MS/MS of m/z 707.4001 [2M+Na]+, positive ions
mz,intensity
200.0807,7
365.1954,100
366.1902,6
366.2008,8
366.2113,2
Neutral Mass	342.2056
Formula	C19H26N4O2
Fragments	365.1954 C19H26N4NaO2+, 200.0807 C11H10N3O+
Groups	methoxy; urea; benzene ring; imidazole
Smiles	O=C(NCc1cn2c(n1)CCCC2)N(C)CCc1ccccc1OC
Instrument	Bruker timsTOF Pro 2
Collision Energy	40 eV
Ccs	264.6
